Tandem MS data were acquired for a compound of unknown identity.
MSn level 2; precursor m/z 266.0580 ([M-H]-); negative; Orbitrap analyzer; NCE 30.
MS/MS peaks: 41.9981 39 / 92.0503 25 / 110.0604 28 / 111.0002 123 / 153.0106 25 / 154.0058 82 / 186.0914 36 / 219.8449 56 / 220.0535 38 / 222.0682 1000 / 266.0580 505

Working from [M-H]-: M = 266.0580 + 1.0073 = 267.0653 Da.
Taking C13H14ClNO3 from the 13 candidates at 5 ppm (-3.5 ppm error, RDBE 7).
Product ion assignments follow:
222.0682 C12H13ClNO-, loss of carbon dioxide (CO2)
220.0535 C12H11ClNO-, loss of formic acid (or H2O + CO) (CH2O2)
154.0058 C7H5ClNO-, loss of C6H8O2
111.0002 C6H4Cl-, loss of C7H9NO3
41.9981 CNO-, loss of C12H13ClO2; cyanate
Which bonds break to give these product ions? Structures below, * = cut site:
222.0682 *C1CCN(C(=O)c2ccc(Cl)cc2)CC1
220.0535 *C1CCN(C(=O)c2ccc(Cl)cc2)CC1
154.0058 *N(*)C(=O)c1ccc(Cl)cc1
111.0002 *c1ccc(Cl)cc1
Pretty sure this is O=C(O)C1CCN(C(=O)c2ccc(Cl)cc2)CC1 - formula checks out as C13H14ClNO3.
